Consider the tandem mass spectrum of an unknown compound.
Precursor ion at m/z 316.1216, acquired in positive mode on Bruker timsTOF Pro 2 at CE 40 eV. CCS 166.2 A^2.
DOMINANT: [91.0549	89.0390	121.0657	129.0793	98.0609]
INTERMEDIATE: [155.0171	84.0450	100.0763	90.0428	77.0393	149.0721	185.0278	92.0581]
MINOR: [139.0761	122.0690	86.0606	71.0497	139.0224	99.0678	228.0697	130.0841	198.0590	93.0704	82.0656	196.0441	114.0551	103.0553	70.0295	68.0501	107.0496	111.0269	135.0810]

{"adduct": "[M+H]+", "formula": "C14H21NO5S", "smiles": "COCc1cccc(S(=O)(=O)N2CCOC(COC)C2)c1"}
